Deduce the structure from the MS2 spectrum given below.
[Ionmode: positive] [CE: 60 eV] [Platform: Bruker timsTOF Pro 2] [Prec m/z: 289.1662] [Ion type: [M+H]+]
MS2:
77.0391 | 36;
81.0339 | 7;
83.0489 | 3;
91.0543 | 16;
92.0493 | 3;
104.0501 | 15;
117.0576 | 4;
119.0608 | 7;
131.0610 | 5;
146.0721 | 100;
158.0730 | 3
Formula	C15H20N4O2
Groups	methoxy, secondary amine, benzene ring
Smiles	COC1(CNCc2nncn2-c2ccccc2)CCOC1
